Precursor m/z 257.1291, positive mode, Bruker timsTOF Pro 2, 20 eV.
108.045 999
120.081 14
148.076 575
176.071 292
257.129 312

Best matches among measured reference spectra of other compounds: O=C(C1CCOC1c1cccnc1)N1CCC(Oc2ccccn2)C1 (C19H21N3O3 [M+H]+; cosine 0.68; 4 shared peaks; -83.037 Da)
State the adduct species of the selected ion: [M+H]+
Anyone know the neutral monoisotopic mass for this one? 256.1212
Write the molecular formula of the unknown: C15H16N2O2
Annotation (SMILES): Cc1ccc2c(c1)OCCN2C(=O)c1ccn(C)c1
Name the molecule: 7-methyl-4-(1-methyl-1H-pyrrole-3-carbonyl)-3,4-dihydro-2H-1,4-benzoxazine
